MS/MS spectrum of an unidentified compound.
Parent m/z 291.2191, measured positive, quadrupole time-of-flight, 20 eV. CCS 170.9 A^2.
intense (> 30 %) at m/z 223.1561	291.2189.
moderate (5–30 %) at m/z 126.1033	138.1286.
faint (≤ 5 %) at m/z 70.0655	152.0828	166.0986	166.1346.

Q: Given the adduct [M+H]+, what is the neutral mass? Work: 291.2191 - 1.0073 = 290.2118 Da.
Mass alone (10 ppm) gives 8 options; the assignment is C16H26N4O, error +4.0 ppm, RDBE 6.
Key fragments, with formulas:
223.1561 C11H19N4O+, loss of C5H8
138.1286 C9H16N+, loss of C7H11N3O
126.1033 C6H12N3+, loss of C10H15NO
Parts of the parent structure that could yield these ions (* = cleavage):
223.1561 *N(CC(=O)Nc1c(C)nn(C)c1C)C1CC1
138.1286 *CN(C1CCCC1)C1CC1
126.1033 *Nc1c(C)nn(C)c1C
The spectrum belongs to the C16H26N4O compound Cc1nn(C)c(C)c1NC(=O)CN(C1CCCC1)C1CC1.
